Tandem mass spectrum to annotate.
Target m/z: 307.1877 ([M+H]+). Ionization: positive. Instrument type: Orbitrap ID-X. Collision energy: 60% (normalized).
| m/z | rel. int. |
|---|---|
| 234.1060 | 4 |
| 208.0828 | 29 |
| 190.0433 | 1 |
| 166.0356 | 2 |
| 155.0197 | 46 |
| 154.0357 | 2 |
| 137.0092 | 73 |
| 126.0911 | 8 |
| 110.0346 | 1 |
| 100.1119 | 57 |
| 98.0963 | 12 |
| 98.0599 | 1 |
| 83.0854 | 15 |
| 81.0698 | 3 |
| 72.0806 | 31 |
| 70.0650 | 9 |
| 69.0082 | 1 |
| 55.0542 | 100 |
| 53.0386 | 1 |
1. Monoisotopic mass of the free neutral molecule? 306.1804
2. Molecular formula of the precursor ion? C14H23N6O2+
3. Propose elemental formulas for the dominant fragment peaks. 208.0828 C8H10N5O2+; 137.0092 C4HN4O2+; 100.1119 C6H14N+; 72.0806 C4H10N+; 55.0542 C4H7+
4. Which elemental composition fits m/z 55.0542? C4H7+
5. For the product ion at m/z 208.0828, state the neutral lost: C6H13N
6. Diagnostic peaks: 70.0650 = pyrrolinium (proline/pyrrolidine immonium)
7. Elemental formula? C14H22N6O2
8. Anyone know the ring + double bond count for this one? 7
9. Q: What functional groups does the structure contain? amide, urea, pyrrolidine
10. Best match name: N-[4-(pyrrolidine-1-carbonyl)-1H-1,2,3-triazol-5-yl]azepane-1-carboxamide
11. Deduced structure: O=C(Nc1n[nH]nc1C(=O)N1CCCC1)N1CCCCCC1
